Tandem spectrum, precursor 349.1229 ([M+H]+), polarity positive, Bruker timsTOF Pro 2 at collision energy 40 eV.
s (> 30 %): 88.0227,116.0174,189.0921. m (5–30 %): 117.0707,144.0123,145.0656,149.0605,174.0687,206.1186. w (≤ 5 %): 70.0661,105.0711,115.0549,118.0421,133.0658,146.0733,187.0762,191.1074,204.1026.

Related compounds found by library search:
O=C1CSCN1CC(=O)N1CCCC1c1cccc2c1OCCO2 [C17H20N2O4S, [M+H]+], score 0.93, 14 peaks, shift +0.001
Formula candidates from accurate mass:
C10H26ClN4O3PS (+1.3 ppm), C17H17F5O2 (+2.2 ppm), C17H20N2O4S (+3.6 ppm), C10H20F3N4O4P (-5.2 ppm); 94 CHNOPSFCl formulas within 10 ppm
Deduce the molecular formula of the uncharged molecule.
C17H20N2O4S
Can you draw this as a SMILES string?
O=C1CSCN1CC(=O)N1CCCC1c1ccc2c(c1)OCCO2
